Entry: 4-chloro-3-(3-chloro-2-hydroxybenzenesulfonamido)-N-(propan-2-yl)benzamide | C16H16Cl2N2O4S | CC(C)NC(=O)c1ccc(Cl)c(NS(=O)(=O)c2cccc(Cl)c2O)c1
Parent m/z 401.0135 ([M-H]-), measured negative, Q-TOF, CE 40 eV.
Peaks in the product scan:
STRONG, over 30%: 141.9829, 125.9884, 216.0224 | MEDIUM, 5 to 30%: 215.0148, 365.0382, 401.0134, 301.0750, 180.0447, 188.0273 | WEAK, up to 5%: 189.9495, 211.0644, 210.0567
